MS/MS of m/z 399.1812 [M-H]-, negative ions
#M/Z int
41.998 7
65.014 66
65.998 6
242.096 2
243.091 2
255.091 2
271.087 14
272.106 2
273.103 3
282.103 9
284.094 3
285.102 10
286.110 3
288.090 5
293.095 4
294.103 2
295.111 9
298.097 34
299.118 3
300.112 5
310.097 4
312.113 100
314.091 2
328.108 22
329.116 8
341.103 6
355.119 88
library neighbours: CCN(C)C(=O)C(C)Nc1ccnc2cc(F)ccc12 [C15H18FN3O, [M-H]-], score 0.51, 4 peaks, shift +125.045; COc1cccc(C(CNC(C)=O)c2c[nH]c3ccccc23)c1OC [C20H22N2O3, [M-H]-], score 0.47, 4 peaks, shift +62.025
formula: C24H24N4O2
fragments: 355.119 C21H15N4O2-, 329.116 C20H15N3O2-, 328.108 C20H14N3O2-, 312.113 C20H14N3O-, 285.102 C19H13N2O-, 282.103 C19H12N3-, 271.087 C18H11N2O-, 65.014 C3HN2-
smiles: c1c(CO)cc(-c2ccccc2)cc1C1(C(C)C)C(C#N)=C(N)Oc2n[nH]c(C)c21
name: SHIN1
instrument: Orbitrap ID-X
collision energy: NCE 60
